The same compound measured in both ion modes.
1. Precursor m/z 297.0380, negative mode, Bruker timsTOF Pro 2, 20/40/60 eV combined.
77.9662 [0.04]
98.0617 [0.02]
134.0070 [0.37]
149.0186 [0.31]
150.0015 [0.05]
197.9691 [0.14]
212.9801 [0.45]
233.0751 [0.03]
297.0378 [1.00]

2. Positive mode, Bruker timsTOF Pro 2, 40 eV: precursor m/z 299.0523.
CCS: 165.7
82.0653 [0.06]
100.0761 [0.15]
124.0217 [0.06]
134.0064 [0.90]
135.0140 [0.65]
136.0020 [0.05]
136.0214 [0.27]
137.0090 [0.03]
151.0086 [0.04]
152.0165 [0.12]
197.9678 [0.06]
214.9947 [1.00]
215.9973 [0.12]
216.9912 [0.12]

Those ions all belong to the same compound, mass 298.0453 from 297.0380 as [M-H]-, 298.0450 from 299.0523 as [M+H]+.
Chemical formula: C12H14N2O3S2. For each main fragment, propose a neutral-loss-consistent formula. from the [M+H]+ precursor, 214.9947 C7H7N2O2S2+; 136.0214 C7H6NS+; 135.0140 C7H5NS+; 134.0064 C7H4NS+; 100.0761 C5H10NO+. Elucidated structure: c1c(S(=O)(=O)NC2CCCC2O)cnc2ccsc12.
